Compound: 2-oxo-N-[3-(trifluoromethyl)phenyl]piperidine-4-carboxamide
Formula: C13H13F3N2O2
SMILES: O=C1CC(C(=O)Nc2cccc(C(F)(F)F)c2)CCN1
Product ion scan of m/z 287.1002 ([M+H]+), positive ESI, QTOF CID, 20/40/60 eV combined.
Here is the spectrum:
- Small, ≤ 5 %: 80.0500 [C5H6N+],108.0441 [C6H6NO+]
- Medium, 5–30 %: 70.0653 [C4H8N+],270.0741 [C13H11F3NO2+],287.1007 [C13H14F3N2O2+]
- Large, > 30 %: 98.0603 [C5H8NO+],126.0553 [C6H8NO2+]
